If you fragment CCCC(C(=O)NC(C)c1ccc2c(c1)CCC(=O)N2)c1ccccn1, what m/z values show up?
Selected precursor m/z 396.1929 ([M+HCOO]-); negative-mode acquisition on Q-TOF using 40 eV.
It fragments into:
(172.0773, 100%) C11H10NO-
(170.0628, 6%) C11H8NO-
(134.0955, 5%)
Collision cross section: 201.2
